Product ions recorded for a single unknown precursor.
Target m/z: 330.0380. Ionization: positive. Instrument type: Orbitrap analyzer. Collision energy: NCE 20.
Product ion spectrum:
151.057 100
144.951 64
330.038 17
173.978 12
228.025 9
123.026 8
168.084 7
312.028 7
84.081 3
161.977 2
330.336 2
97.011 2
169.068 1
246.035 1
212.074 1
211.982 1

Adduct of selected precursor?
[M+H]+
What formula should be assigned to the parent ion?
C14H17ClNO2S2+
Which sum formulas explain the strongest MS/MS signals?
312.028 C14H15ClNOS2+, 228.025 C10H11ClNOS+, 173.978 C6H5ClNOS+, 168.084 C9H14NS+, 151.057 C9H11S+, 144.951 C5H2ClOS+, 123.026 C7H7S+
What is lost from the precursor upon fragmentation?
H2O (water) to 312.028
Write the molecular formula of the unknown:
C14H16ClNO2S2
Substructure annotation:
amide; alcohol; thiophene; aryl chloride
Structure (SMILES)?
c1(C(CCO)CCNC(=O)c2ccc(Cl)s2)cccs1
